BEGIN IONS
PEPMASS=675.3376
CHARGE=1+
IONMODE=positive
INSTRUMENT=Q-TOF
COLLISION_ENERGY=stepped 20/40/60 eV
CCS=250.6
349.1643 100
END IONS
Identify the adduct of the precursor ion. [2M+Na]+
Top-ranked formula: C18H22N4O2
Ion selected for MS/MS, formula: C36H44N8NaO4+
What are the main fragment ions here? 349.1643 C18H22N4NaO2+
Calculate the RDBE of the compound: 10
